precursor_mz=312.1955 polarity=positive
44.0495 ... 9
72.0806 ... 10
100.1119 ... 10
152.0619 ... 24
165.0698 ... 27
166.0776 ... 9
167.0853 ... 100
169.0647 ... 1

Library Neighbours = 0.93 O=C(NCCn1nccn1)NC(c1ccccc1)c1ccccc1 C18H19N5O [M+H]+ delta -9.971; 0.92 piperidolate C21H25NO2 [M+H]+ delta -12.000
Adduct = [M+H]+
Candidate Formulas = C10H23F2N7O2 (+0.3 ppm), C20H25NO2 (-1.0 ppm), C11H27FN5O2P (-1.3 ppm), C12H27ClFN5O (-1.9 ppm); 12 CHNOPSFCl formulas within 5 ppm
Formula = C20H25NO2
Smiles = CCN(CC)CCOC(=O)C(c1ccccc1)c1ccccc1
Name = adiphenine
Instrument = Orbitrap ID-X
Collision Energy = NCE 60
